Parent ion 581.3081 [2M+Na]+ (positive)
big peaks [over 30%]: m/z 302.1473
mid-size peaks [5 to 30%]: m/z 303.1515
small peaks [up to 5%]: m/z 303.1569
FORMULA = C14H21N3O3
FRAGMENTS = 302.1473 C14H21N3NaO3+
INSTRUMENT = Bruker timsTOF Pro 2
COLLISION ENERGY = 20 eV
CCS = 231.5
